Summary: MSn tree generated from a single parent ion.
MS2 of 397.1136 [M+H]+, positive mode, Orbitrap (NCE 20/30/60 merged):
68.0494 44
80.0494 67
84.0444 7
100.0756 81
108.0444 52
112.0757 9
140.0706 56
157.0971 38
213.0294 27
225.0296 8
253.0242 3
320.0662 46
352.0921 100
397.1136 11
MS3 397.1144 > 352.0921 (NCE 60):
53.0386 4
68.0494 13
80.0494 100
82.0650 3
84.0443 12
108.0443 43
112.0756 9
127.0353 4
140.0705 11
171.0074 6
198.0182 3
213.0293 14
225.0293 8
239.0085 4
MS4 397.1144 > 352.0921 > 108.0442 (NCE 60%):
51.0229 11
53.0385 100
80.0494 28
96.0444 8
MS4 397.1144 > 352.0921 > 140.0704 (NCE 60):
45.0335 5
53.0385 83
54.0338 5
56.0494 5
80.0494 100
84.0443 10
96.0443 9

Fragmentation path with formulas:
C17H19F2N4O3S+ -(CH3NO)-> C16H16F2N3O2S+ -(C10H10F2N2OS)-> C6H6NO+
C17H19F2N4O3S+ -(CH3NO)-> C16H16F2N3O2S+ -(C9H6F2N2S)-> C7H10NO2+
Formula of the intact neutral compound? C17H18F2N4O3S
Annotated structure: COC1CC(C(N)=O)N(CC(=O)Nc2nc(-c3ccc(F)c(F)c3)cs2)C1
